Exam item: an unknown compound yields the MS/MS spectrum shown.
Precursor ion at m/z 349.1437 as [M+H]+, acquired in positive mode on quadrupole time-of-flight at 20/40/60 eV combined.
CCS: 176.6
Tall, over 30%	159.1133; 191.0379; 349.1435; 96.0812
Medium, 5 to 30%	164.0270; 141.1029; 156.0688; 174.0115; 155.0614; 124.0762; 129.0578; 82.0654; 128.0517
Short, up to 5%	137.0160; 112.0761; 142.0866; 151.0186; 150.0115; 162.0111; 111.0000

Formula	C17H21ClN4O2
Smiles	NC(=O)CC1(O)CCCN(Cc2c[nH]nc2-c2cccc(Cl)c2)C1
Name	2-(1-{[3-(3-chlorophenyl)-1H-pyrazol-4-yl]methyl}-3-hydroxypiperidin-3-yl)acetamide
